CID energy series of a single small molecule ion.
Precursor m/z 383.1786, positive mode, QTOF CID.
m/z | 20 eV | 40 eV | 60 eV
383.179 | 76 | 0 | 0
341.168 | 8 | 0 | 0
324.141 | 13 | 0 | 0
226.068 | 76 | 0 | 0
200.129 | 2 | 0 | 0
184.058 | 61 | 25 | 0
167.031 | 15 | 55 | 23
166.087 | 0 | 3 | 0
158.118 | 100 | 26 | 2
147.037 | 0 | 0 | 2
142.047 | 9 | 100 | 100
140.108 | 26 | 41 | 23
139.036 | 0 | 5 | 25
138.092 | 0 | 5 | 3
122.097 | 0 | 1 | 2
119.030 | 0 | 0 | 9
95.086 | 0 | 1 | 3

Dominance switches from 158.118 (C8H16NO2+) to 142.047 (C7H6F2N+) across the collision energy range.
What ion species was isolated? [M+H]+. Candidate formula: C19H24F2N2O4. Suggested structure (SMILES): CC(=O)NC(CC(=O)N1CCCCC1CCC(=O)O)c1c(F)cccc1F.
